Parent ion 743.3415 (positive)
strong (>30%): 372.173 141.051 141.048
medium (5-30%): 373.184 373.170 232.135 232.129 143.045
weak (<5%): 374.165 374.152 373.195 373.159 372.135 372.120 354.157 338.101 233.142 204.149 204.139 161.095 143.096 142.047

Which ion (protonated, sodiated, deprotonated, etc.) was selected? [2M+H]+. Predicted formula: C20H25N3O2S. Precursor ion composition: C40H51N6O4S2+. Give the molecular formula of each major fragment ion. 232.135 C14H18NO2+; 161.095 C11H13O+; 141.048 C6H9N2S+. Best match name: 2-[(4-tert-butylphenyl)formamido]-N-(4-cyclopropyl-1,3-thiazol-2-yl)propanamide. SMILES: CC(NC(=O)c1ccc(C(C)(C)C)cc1)C(=O)Nc1nc(C2CC2)cs1. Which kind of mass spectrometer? Bruker timsTOF Pro 2. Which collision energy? 40 eV. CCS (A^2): 266.5.
